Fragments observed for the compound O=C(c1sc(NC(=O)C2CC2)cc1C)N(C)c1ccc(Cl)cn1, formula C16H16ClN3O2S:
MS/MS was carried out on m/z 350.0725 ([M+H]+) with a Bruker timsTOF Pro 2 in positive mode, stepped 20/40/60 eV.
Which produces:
- ABUNDANT (> 30 %): 140.017 [C6H6NOS+] 208.043 [C10H10NO2S+]
- LESS ABUNDANT (5–30 %): 85.011 111.996 [C5H3ClN+] 143.038 [C6H8ClN2+] 169.017 [C7H6ClN2O+] 350.073 [C16H17ClN3O2S+]
- LOW ABUNDANCE (≤ 5 %): 69.034 [C4H5O+] 112.022 [C5H6NS+] 221.075 [C11H13N2OS+]
